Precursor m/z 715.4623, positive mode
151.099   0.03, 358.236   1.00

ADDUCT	[2M+H]+
FORMULA	C18H27N7O
SMILES	Cc1nnc2n1CC(C(=O)Nc1cn(C)nc1C1CCCCC1)N(C)C2
INSTRUMENT	Bruker timsTOF Pro 2
COLLISION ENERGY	stepped 20/40/60 eV
CCS	266.5
